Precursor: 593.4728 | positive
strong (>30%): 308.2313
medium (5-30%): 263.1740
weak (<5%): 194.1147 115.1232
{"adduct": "[2M+Na]+", "formula": "C15H31N3O2", "fragments": "308.2313 C15H31N3NaO2+, 263.1740 C13H24N2NaO2+", "smiles": "CC1CCC(C)N1C(C)C(=O)NCC(C)(O)CN(C)C", "instrument": "Bruker timsTOF Pro 2", "collision_energy": "20/40/60 eV combined", "ccs": "250.0"}
